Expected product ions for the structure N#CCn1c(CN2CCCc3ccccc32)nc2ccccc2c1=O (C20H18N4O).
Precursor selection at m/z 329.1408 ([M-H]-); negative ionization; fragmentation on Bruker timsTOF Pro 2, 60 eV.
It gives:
116.036 234 C7H4N2-
116.050 129 C8H6N-
141.045 591 C9H5N2-
145.039 393 C8H5N2O-
169.040 359 C10H5N2O-
170.035 999 C9H4N3O-
260.083 922 C16H10N3O-
